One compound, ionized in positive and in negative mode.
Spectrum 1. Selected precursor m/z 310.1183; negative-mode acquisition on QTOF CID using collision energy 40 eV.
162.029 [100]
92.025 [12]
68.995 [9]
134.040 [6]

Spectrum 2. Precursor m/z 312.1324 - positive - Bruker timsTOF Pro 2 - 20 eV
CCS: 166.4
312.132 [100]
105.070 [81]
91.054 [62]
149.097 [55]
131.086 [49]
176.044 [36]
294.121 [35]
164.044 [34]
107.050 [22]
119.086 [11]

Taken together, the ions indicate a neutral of 311.1256 from 310.1183 as [M-H]-, 311.1251 from 312.1324 as [M+H]+.
Question: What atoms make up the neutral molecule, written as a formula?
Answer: C15H16F3N3O
Question: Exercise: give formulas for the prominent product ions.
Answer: from the [M+H]+ precursor, 176.044 C6H5F3N3+; 149.097 C10H13O+; 131.086 C10H11+; 105.070 C8H9+; 91.054 C7H7+
Question: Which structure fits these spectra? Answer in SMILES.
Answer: CC(c1ccccc1)C(CO)Nc1nccc(C(F)(F)F)n1
